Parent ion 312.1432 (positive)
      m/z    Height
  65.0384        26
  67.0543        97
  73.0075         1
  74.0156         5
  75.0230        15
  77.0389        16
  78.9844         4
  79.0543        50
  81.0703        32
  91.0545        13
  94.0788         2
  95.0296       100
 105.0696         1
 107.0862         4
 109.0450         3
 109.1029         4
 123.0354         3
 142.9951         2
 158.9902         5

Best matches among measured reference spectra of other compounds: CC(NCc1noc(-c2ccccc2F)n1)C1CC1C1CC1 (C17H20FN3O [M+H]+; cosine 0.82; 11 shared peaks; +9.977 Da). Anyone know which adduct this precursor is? [M+H]+. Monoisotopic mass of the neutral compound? 311.1355. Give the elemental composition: C16H22FNO2S. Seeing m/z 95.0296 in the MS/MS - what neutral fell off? C10H19NO2S. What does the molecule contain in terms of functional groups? sulfone, secondary amine, benzene ring, aryl fluoride. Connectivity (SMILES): O=S(=O)(CCNC1(C2CCC2)CCC1)c1ccc(F)cc1. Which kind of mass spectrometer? Bruker timsTOF Pro 2. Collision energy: 60 eV. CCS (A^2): 172.3.
